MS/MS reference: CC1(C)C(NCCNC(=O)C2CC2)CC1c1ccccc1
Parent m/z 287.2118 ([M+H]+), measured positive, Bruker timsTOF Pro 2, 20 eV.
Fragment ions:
112.0764 95
117.0704 61
129.1029 20
131.0860 3
159.1175 100
287.2123 84
CCS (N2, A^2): 174.8
